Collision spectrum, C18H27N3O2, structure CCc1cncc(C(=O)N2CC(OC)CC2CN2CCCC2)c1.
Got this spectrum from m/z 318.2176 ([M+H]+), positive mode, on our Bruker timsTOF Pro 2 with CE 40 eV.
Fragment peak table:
247.145 (100%); 215.119 (4%); 175.087 (3%); 147.093 (3%); 136.113 (2%); 134.061 (52%); 120.081 (2%); 106.066 (22%)
Ion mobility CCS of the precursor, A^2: 181.9
